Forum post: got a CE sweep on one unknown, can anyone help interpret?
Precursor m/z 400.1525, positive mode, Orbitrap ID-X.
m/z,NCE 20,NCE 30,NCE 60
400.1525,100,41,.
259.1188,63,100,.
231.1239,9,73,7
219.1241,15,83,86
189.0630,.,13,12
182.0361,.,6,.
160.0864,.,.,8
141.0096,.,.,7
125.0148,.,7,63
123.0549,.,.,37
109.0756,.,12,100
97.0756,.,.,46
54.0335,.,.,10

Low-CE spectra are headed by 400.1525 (C20H23ClN5O2+); high-CE spectra are headed by 109.0756 (C6H9N2+).
Ion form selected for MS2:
[M+H]+
So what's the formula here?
C20H22ClN5O2
Elucidated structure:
c1c(C)nn(-c2nc(C)c(C)c(=O)n2CC(=O)NCc2ccccc2Cl)c1C
